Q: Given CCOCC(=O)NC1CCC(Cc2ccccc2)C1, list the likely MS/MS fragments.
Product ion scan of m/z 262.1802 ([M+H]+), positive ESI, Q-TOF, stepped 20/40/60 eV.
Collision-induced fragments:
Intense (30-100%): 91.055 [C7H7+], 104.071 [C4H10NO2+]
Moderate (5-30%): 81.070 [C6H9+], 117.070 [C9H9+], 262.180 [C16H24NO2+]
Faint (0-5%): 115.055 [C9H7+], 159.117 [C12H15+], 188.144 [C13H18N+]
Collision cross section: 167.0
